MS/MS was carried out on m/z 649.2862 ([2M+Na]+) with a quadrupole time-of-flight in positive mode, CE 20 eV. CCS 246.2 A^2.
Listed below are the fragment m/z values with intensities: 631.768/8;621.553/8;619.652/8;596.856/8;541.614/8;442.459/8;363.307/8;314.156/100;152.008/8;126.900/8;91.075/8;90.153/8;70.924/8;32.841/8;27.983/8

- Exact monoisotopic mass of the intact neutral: 313.1478
- Calculated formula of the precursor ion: C38H40F2N2NaO4+
- Which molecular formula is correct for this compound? C19H20FNO2
- Total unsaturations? 10
- Moieties: amide; alcohol; benzene ring; aryl fluoride
- Predicted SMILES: O=C(NC(CO)Cc1ccc(F)cc1)C1(c2ccccc2)CC1
